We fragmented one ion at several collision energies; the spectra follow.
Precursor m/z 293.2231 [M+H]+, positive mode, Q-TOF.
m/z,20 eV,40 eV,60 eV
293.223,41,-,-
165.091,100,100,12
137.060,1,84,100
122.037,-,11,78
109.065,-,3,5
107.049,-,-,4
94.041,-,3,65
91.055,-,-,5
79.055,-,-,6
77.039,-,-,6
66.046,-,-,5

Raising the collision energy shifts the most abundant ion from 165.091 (C10H13O2+) to 137.060 (C8H9O2+).
Question: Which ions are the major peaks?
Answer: 165.091 C10H13O2+; 137.060 C8H9O2+; 122.037 C7H6O2+; 94.041 C6H6O+
Question: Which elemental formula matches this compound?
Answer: C17H28N2O2
Question: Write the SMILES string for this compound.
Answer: O(CC)c1cc(CNCC2CCCN(C)C2)ccc1OC
